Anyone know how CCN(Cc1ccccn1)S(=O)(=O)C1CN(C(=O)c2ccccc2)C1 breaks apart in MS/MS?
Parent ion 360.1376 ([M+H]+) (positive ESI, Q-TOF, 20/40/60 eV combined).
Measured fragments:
m/z:
77.039, 92.050, 105.034, 135.092, 137.108, 149.107, 224.039, 360.138
Height:
39, 17, 100, 19, 52, 12, 25, 33
assignment:
C6H5+, C6H6N+, C7H5O+, C8H11N2+, C8H13N2+, -, C10H10NO3S+, C18H22N3O3S+
Ion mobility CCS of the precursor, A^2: 177.1
